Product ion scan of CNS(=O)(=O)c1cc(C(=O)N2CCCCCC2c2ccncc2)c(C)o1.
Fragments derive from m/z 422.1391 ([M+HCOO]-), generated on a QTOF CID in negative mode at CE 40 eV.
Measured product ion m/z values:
64.971 15
78.034 13
93.995 16
93.998 100
94.001 16
241.137 70
283.143 24
334.120 13
Ion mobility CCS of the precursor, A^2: 190.6
